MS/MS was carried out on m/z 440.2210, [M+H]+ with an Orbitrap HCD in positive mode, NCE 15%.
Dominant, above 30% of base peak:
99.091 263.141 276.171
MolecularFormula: C22H26FN7O2. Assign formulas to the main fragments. 276.171 C15H22N3O2+, 263.141 C12H16FN6+, 99.091 C5H11N2+. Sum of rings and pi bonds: 13. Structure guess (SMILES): COc1ccc(CCNC(=O)N2CCN(Cc3nnnn3-c3cccc(F)c3)CC2)cc1.
